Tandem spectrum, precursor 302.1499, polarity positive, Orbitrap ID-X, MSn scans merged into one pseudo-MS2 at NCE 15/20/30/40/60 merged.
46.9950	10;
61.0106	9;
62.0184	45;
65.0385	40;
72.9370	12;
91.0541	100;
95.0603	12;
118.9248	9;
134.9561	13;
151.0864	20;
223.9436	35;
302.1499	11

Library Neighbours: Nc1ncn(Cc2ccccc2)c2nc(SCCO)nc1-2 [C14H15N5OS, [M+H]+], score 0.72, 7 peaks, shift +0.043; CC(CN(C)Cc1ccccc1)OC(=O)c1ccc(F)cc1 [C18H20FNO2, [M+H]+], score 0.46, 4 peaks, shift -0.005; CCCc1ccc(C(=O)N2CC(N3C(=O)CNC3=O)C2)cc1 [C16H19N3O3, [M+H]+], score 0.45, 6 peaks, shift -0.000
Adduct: [M+H]+
Candidate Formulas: C16H19N3O3 (-0.1 ppm), C12H23F3NO2P (+2.6 ppm), C11H20ClN7O (+2.8 ppm); 14 CHNOPSFCl formulas within 5 ppm
Formula: C16H19N3O3
Precursor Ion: C16H20N3O3+
Diagnostic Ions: 91.0541 = benzyl/tropylium
Smiles: O1CCC(c2cnn(C)c2)C1C(=O)NOCc1ccccc1
